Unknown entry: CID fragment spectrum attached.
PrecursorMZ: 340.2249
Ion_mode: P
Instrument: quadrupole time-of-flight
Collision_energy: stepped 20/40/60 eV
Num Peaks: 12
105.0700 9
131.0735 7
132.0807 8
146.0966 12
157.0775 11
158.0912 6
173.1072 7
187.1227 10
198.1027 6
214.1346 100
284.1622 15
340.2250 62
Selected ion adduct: [M+H]+. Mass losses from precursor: C4H8 (butene) to 284.1622. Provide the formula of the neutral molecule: C18H25N7. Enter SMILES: Cc1ccc(C)c(-n2ncc(NCc3nnnn3C(C)(C)C)c2C)c1.
